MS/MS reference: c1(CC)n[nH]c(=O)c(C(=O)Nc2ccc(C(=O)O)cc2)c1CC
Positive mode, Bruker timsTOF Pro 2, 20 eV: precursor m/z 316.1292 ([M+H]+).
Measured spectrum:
> 30 %:
120.0452 [C7H6NO+], 179.0824 [C9H11N2O2+]
5–30 %:
298.1190 [C16H16N3O3+], 316.1307 [C16H18N3O4+]
CCS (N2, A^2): 176.0
